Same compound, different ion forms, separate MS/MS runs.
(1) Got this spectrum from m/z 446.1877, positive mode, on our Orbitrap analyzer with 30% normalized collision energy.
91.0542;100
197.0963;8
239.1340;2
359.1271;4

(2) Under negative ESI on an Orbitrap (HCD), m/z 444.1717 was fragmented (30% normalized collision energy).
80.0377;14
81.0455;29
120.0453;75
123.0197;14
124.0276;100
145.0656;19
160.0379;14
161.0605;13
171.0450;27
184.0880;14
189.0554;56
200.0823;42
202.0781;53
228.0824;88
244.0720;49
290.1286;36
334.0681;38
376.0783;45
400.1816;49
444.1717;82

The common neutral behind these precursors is 445.1804 from 446.1877 as [M+H]+, 445.1790 from 444.1717 as [M-H]-.
Determine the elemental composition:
C26H24FN3O3
Give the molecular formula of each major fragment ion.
from the [M+H]+ precursor, 197.0963 C14H13O+, 91.0542 C7H7+
Assigned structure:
O=C(O)c1cnc(CN(Cc2ccc(F)cc2)Cc2ccc(OCc3ccccc3)cc2)[nH]1
